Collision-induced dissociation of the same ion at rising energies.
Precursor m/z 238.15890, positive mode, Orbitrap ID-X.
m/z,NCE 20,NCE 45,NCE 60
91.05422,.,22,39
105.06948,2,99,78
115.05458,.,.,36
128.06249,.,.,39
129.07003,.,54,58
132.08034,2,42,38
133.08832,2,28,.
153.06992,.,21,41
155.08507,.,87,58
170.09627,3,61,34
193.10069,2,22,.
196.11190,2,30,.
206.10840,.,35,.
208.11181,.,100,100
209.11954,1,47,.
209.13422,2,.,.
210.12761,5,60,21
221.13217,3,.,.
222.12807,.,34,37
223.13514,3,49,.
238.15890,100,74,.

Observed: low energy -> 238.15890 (C17H20N+) base peak; high energy -> 208.11181 (C15H14N+) base peak.
Question: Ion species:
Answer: [M+H-H2O]+
Question: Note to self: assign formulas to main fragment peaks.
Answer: 223.13514 C16H17N+; 222.12807 C16H16N+; 210.12761 C15H16N+; 209.11954 C15H15N+; 208.11181 C15H14N+; 206.10840 C16H14+; 196.11190 C14H14N+; 193.10069 C15H13+
Question: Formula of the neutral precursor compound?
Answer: C17H21NO
Question: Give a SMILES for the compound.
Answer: C12CCNC1CCCC2(O)C#Cc1cccc(C)c1
Question: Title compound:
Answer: UNII-3I7Q54OZV9
